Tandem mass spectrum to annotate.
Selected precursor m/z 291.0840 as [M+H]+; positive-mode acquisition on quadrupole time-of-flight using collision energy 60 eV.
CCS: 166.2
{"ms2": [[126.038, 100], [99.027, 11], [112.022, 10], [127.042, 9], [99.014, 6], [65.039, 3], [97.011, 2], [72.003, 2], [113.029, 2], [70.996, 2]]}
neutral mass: 290.0759
precursor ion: C11H19N2O3S2+
fragments: 126.038 C6H8NS+, 112.022 C5H6NS+, 99.014 C4H5NS+
formula: C11H18N2O3S2
rdbe: 4
groups: alcohol, sulfonamide, piperidine, thiazole
name: 1-[2-(4-methyl-1,3-thiazol-5-yl)ethanesulfonyl]piperidin-4-ol
smiles: Cc1ncsc1CCS(=O)(=O)N1CCC(O)CC1
